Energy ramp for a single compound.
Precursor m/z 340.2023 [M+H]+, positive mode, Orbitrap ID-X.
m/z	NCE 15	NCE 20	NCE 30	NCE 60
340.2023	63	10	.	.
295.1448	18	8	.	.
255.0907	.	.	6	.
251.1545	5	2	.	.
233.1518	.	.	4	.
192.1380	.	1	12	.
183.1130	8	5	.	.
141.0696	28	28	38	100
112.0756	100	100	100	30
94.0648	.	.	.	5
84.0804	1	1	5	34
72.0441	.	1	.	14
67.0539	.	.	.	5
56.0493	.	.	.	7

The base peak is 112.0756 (C6H10NO+) when the collision energy is low and 141.0696 (C11H9+) when it is high.
1. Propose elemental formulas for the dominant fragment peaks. 295.1448 C18H19N2O2+; 141.0696 C11H9+; 112.0756 C6H10NO+; 84.0804 C5H10N+; 72.0441 C3H6NO+
2. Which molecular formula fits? C20H25N3O2
3. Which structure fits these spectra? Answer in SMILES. CN(C)C(=O)N1CCC(C(=O)NCc2cccc3ccccc23)CC1
